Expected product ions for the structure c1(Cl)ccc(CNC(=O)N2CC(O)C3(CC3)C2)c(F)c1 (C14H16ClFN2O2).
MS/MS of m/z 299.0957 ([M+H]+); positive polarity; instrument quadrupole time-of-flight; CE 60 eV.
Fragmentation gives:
143.006: 100 = C7H5ClF+ / 94.065: 44 = C6H8N+ / 107.029: 33 = C7H4F+ / 96.081: 31 = C6H10N+ / 80.050: 30 = C5H6N+ / 81.057: 20 = C5H7N+ / 77.039: 20 = C6H5+ / 108.037: 19 = C7H5F+ / 68.050: 17 = C4H6N+ / 79.054: 15 = C6H7+ / 116.991: 11 / 83.029: 7 / 67.054: 7 = C5H7+ / 69.070: 5 = C5H9+ / 67.042: 3 = C4H5N+
